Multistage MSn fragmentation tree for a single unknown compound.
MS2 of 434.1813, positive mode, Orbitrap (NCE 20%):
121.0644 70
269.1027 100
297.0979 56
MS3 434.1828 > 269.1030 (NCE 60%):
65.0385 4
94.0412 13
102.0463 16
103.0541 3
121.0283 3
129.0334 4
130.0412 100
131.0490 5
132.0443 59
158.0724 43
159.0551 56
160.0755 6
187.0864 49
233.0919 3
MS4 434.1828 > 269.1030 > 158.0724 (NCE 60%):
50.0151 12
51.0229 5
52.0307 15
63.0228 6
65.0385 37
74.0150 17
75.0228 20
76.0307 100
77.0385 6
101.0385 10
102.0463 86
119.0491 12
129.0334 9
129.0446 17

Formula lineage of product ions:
C23H24N5O4+ -(C9H11NO2)-> C14H13N4O2+
{"adduct": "[M+H]+", "formula": "C23H23N5O4", "smiles": "c1ccc(CNC(=O)Cn2ncn3nc(-c4ccc(OCC)cc4)cc3c2=O)cc1OC"}
